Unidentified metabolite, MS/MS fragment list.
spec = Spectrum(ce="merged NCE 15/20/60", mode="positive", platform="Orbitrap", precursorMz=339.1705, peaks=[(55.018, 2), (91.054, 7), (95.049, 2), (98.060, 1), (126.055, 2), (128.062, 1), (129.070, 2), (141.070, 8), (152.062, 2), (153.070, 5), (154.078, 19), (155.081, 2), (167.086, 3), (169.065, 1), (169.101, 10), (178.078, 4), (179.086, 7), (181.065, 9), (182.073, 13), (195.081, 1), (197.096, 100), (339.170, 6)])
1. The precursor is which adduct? [M+H]+
2. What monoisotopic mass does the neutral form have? 338.1630
3. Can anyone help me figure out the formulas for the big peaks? 197.096 C14H13O+, 182.073 C13H10O+, 181.065 C13H9O+, 169.101 C13H13+, 154.078 C12H10+
4. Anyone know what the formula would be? C20H22N2O3
5. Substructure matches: amide, lactam, benzene ring
6. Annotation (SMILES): Cc1ccc(Oc2ccccc2CNC(=O)C2CCNC(=O)C2)cc1
